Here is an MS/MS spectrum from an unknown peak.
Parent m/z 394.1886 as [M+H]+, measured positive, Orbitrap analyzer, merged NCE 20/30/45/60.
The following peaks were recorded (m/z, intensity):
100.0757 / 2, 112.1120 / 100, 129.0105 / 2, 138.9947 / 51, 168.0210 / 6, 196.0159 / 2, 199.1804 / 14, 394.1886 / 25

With [M+H]+ as the ion type, we get M = 394.1886 - 1.0073 = 393.1813.
Mass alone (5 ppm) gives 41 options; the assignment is C20H28ClN3O3, error -1.5 ppm, RDBE 8.
Sub-formulas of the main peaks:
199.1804 C11H23N2O+, loss of C9H6ClNO2
168.0210 C8H7ClNO+, loss of C12H22N2O2
138.9947 C7H4ClO+, loss of C13H25N3O2
112.1120 C7H14N+, loss of C13H15ClN2O3
Structural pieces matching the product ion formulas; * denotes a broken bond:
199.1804 *N1CCC(CCN2CCOCC2)CC1
168.0210 *CNC(=O)c1cccc(Cl)c1
138.9947 *C(=O)c1cccc(Cl)c1
112.1120 *CCC1CCN(*)CC1
Verdict: O=C(NCC(=O)N1CCC(CCN2CCOCC2)CC1)c1cccc(Cl)c1 (formula C20H28ClN3O3).
